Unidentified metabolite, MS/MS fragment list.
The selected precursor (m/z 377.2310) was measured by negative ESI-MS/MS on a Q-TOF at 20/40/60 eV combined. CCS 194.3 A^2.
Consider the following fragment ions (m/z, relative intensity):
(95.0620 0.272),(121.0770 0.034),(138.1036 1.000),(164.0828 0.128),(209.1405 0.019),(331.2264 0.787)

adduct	[M+HCOO]-
formula	C17H28N6O
smiles	CCc1nn(C)c(CC)c1CNC(=O)NC(C)Cc1cc(C)[nH]n1
